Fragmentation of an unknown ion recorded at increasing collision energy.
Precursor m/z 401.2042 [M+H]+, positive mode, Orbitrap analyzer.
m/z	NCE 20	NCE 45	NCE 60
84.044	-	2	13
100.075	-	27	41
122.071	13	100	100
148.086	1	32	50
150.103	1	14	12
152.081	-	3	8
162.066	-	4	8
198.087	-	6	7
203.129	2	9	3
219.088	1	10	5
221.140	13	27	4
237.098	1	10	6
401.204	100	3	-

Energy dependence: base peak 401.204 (C18H25N8O3+) at low CE -> 122.071 (C6H8N3+) at high CE.
FORMULA	C18H24N8O3
SMILES	C(C(O)CN1CCN(c2ncccn2)CC1)n1cnc2c1c(=O)n(C)c(=O)n2C
